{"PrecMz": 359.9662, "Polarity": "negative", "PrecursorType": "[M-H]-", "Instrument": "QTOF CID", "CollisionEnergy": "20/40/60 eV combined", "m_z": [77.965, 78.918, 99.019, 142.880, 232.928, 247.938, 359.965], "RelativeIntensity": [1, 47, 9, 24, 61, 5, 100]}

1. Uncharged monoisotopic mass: 360.9732
2. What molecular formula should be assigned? C11H12BrN3O4S
3. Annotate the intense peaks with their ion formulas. 247.938 C7H7BrNO2S-; 232.928 C7H6BrO2S-; 99.019 C3H3N2O2-; 78.918 Br-
4. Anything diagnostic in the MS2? 78.918 = bromide
5. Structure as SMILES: Cc1ccc(Br)c(S(=O)(=O)NCCc2nc(=O)o[nH]2)c1
6. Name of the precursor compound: 2-bromo-5-methyl-N-[2-(5-oxo-2,5-dihydro-1,2,4-oxadiazol-3-yl)ethyl]benzene-1-sulfonamide
